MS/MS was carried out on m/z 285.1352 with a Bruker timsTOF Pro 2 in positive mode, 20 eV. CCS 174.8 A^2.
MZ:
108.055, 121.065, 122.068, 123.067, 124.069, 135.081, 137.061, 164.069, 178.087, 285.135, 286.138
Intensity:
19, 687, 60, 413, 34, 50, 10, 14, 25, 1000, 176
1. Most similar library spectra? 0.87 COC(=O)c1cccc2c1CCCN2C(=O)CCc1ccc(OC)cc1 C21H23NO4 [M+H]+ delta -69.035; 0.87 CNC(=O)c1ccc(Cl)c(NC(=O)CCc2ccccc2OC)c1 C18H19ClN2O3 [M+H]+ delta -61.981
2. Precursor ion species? [M+H]+
3. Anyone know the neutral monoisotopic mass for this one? 284.1273
4. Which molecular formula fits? C15H16N4O2
5. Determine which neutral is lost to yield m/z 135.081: C6H6N4O
6. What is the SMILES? COc1ccc(CCc2nc(-c3cnn(C)c3)no2)cc1
